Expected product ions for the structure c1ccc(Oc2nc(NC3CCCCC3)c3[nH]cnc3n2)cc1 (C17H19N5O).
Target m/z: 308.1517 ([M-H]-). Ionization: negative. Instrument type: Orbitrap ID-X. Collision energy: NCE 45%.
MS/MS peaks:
strong (>30%): 182.0595 [C10H6N4-]
medium (5-30%): 41.9982 108.0201 131.0235 [C5HN5-] 133.0154 [C5HN4O-] 181.0517 [C10H5N4-] 225.0651 [C11H7N5O-] 226.0730 [C11H8N5O-] 308.1508 [C17H18N5O-]
weak (<5%): 92.0503 183.0673 [C10H7N4-] 215.0932 [C11H11N4O-]
